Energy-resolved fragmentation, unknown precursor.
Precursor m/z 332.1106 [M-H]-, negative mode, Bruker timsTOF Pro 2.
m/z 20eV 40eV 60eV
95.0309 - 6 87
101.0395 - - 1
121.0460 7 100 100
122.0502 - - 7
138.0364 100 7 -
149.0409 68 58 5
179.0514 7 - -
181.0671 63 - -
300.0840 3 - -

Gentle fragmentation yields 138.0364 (C7H5FNO-) as the main ion, while stronger fragmentation makes 121.0460 (C8H6F-) the main ion.
1. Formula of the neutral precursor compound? C18H17F2NO3
2. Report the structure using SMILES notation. COC(=O)C(CNC(=O)c1ccc(F)cc1)Cc1ccc(F)cc1
